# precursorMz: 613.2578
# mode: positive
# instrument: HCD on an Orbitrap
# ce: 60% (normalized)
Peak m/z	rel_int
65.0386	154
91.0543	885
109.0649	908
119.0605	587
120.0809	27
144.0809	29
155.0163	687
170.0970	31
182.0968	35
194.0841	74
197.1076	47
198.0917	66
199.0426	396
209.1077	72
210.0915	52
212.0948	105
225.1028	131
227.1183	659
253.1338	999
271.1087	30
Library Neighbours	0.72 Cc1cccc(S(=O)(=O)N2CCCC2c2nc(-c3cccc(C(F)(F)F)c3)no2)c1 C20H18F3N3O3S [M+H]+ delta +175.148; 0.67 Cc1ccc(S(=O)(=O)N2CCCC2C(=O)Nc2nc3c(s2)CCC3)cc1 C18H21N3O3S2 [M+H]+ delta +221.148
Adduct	[M+H]+
Neutral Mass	612.2505
Candidate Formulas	C32H40N2O8S (0.0 ppm), C24H39ClF6N4O5 (-1.3 ppm), C22H47ClFN4O8PS (-3.2 ppm); 341 CHNOPSFCl formulas within 5 ppm
Formula	C32H40N2O8S
Smiles	Cc1ccc(S(=O)(=O)OCCOCCOCCOc2ccc(C=Cc3ccc(N(C)C(=O)OC(C)(C)C)cc3)cn2)cc1
